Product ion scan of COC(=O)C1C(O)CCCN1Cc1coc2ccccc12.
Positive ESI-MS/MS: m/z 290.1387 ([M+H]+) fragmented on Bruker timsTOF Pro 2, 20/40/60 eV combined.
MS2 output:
ms2 <- data.frame(moz = c(77.0394, 103.0548, 131.0497, 158.0814, 290.1392),
  height = c(10, 16, 100, 2, 5),
  annotation = c("C6H5+", "C8H7+", "C9H7O+", "C7H12NO3+", "C16H20NO4+"))
